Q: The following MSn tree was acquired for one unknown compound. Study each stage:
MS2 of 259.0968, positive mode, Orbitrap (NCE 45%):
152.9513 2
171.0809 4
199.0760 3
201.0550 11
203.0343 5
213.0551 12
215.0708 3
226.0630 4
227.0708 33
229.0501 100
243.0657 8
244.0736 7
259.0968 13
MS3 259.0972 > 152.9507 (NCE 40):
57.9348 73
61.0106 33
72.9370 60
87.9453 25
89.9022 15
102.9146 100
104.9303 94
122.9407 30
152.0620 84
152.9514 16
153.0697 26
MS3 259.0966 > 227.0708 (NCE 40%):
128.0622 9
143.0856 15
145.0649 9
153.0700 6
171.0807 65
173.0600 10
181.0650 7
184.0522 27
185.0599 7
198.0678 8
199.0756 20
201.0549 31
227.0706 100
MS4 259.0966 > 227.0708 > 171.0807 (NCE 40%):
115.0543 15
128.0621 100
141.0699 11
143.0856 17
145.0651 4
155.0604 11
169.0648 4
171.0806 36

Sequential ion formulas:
C15H15O4+ -(CH4O)-> C14H11O3+ -(C2O2)-> C12H11O+
adduct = [M+H]+
formula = C15H14O4
class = Pyranocoumarins
smiles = COc1c2c(cc3oc(=O)ccc13)OC(C)(C)C=C2
name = Xanthoxyletin
main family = Rutaceae
